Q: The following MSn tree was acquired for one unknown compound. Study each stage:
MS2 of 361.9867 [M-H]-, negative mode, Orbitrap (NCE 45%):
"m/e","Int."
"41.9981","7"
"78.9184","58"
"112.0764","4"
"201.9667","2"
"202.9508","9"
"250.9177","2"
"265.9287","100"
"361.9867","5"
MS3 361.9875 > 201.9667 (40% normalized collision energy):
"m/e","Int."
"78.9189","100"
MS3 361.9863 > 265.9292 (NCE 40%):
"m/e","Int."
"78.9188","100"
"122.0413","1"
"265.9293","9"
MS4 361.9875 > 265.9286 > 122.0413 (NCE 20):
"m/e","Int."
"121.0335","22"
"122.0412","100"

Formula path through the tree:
C13H14BrFNO3S- -(C6H8O)-> C7H6BrFNO2S-
Neutral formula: C13H15BrFNO3S
Molecular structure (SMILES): Cc1cc(S(=O)(=O)NC(=O)C2CC2(C)C)cc(Br)c1F
